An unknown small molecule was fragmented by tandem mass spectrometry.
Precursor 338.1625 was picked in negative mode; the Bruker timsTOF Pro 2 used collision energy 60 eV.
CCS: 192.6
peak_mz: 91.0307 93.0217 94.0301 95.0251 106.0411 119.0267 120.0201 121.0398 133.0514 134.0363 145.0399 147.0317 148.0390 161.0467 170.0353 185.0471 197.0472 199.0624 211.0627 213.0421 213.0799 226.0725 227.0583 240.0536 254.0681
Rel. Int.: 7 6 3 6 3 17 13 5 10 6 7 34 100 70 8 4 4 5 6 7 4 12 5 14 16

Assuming [M-H]-, subtracting the adduct gives 338.1625 + 1.0073 = 339.1698 Da for the neutral.
Considering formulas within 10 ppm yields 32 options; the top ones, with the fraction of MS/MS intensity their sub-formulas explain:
C18H21N5O2 +0.7 ppm, 100%
C13H22ClN9 +3.3 ppm, 95%
C16H26N3O3P -4.1 ppm, 98%
Parsimony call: C18H21N5O2 (+0.7 ppm, RDBE 11) beats C16H26N3O3P, which covers the fragments equally but needs more heteroatom kinds.
What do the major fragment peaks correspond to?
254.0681 C12H8N5O2-, loss of C6H12
240.0536 C11H6N5O2-, loss of C7H14
226.0725 C11H8N5O-, loss of C7H12O
161.0467 C7H5N4O-, loss of C11H15NO
147.0317 C6H3N4O-, loss of C12H17NO
120.0201 C5H2N3O-, loss of C13H18N2O
119.0267 C6H3N2O-, loss of C12H17N3O
The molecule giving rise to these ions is Cc1noc2ncnc(NCc3ccnc(OC4CCCCC4)c3)c12 (C18H21N5O2).
